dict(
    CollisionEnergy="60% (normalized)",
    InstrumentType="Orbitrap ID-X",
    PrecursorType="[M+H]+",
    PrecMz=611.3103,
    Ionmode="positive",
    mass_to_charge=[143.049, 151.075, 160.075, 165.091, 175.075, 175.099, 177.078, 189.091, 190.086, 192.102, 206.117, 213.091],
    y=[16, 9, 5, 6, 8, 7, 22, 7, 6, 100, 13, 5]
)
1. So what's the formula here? C37H42N2O6
2. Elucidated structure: COc1cc2c(cc1O)C(Cc1ccc(O)c(Oc3ccc(CC4c5cc(OC)c(OC)cc5CCN4C)cc3)c1)N(C)CC2
3. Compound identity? Daurisoline
